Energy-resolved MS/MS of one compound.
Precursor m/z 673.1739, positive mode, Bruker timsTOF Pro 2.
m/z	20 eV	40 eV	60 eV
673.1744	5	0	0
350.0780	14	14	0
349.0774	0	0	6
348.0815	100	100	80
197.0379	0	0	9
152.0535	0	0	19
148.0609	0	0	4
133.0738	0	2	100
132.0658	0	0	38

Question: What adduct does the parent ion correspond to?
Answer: [2M+Na]+
Question: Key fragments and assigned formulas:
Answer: 152.0535 C8H10NS+; 133.0738 C6H10N2Na+
Question: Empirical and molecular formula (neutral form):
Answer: C14H19N3O2S2
Question: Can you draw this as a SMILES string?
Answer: CSc1ccc(N(C)S(=O)(=O)c2cn(C(C)C)cn2)cc1
Question: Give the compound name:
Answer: N-methyl-N-[4-(methylsulfanyl)phenyl]-1-(propan-2-yl)-1H-imidazole-4-sulfonamide
